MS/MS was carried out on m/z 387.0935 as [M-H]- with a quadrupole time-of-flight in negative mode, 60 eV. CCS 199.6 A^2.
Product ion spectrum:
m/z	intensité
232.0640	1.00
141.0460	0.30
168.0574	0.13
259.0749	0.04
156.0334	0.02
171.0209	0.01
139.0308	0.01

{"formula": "C18H17FN4O3S", "name": "N-[5-(dimethylsulfamoyl)-2-fluorophenyl]-1-phenyl-1H-pyrazole-4-carboxamide", "smiles": "CN(C)S(=O)(=O)c1ccc(F)c(NC(=O)c2cnn(-c3ccccc3)c2)c1"}
